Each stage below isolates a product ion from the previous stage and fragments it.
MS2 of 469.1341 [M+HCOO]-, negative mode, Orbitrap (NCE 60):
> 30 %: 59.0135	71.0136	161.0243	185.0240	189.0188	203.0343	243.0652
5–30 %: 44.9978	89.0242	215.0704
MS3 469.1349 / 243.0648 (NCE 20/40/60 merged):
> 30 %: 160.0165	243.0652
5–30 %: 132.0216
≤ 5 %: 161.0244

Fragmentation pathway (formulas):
C21H25O12-, minus C7H14O8 gives C14H11O4-
What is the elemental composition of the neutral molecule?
C20H24O10
State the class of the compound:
Furanocoumarins
Write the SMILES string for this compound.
C(C)(C)(O)C1Oc2cc3oc(=O)ccc3cc2C1OC1OC(CO)C(O)C(O)C1O
